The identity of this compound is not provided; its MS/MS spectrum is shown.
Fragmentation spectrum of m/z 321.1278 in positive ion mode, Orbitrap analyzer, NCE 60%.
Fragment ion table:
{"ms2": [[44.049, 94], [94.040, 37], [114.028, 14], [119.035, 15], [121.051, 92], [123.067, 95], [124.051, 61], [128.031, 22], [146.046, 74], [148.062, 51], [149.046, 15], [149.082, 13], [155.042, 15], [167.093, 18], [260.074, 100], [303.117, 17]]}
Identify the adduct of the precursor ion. [M+H]+. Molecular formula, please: C14H14F2N6O. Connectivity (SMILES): Cn1ncc2c(NCCO)nc(Nc3ccc(F)c(F)c3)nc21.
